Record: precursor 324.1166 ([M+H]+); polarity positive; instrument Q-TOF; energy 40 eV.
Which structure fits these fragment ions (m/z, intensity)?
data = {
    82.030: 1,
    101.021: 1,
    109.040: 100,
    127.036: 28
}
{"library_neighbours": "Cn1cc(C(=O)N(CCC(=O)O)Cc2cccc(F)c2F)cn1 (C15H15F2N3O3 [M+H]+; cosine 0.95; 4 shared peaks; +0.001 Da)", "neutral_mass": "323.1081", "formula": "C15H15F2N3O3", "fragments": "127.036 C7H5F2+", "smiles": "Cn1cc(C(=O)N(CCC(=O)O)Cc2ccc(F)c(F)c2)cn1", "name": "3-{N-[(3,4-difluorophenyl)methyl]-1-(1-methyl-1H-pyrazol-4-yl)formamido}propanoic acid"}
